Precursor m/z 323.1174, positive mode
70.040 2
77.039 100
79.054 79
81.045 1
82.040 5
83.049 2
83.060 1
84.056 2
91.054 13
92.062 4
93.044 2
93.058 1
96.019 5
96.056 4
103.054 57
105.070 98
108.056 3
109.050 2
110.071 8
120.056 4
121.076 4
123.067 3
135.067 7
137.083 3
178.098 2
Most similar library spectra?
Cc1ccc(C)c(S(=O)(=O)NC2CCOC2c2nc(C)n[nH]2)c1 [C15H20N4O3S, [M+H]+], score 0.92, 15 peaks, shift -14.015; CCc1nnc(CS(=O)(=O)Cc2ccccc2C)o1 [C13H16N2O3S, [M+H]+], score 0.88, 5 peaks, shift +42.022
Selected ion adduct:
[M+H]+
Which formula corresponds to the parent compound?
C14H18N4O3S
Which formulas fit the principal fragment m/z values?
110.071 C5H8N3+, 105.070 C8H9+, 103.054 C8H7+, 91.054 C7H7+, 77.039 C6H5+
What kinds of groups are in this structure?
sulfonamide; benzene ring
What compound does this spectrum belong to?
2,4-dimethyl-N-[(2R,3S)-2-(1H-1,2,4-triazol-5-yl)oxolan-3-yl]benzene-1-sulfonamide
Best-matching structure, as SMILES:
Cc1ccc(S(=O)(=O)NC2CCOC2c2ncn[nH]2)c(C)c1
Which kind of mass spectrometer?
Bruker timsTOF Pro 2
Collision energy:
60 eV
Collision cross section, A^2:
170.3
